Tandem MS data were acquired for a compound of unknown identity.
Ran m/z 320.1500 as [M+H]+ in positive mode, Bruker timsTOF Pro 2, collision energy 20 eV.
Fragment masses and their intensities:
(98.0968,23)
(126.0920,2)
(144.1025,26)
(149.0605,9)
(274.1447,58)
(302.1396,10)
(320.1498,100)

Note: [M+H]+ assumed; M = 320.1500 - 1.0073 = 319.1427 Da.
Mass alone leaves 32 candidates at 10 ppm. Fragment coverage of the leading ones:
C10H21N7O3S +0.2 ppm, 100%
C8H23FN5O5P +2.0 ppm, 98%
C17H21NO5 +2.4 ppm, 100%
C15H23F2NO2S +3.0 ppm, 100%
C11H22N5O4P +5.6 ppm, 100%
Coverage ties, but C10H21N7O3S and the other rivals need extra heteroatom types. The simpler C17H21NO5 is right (+2.4 ppm; RDBE 8).
Major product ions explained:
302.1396 C17H20NO4+, loss of water (H2O)
274.1447 C16H20NO3+, loss of formic acid (or H2O + CO) (CH2O2)
149.0605 C9H9O2+, loss of C8H13NO3
144.1025 C7H14NO2+, loss of C10H8O3
98.0968 C6H12N+, loss of C11H10O5
Proposed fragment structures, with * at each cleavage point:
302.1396 *C(=O)C1(C)CCCN(C(=O)Cc2ccc3c(c2)OCCO3)C1
274.1447 *C1(C)CCCN(C(=O)Cc2ccc3c(c2)OCCO3)C1
149.0605 *Cc1ccc2c(c1)OCCO2
144.1025 *N1CCCC(C)(C(=O)O)C1
It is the C17H21NO5 compound drawn as CC1(C(=O)O)CCCN(C(=O)Cc2ccc3c(c2)OCCO3)C1.
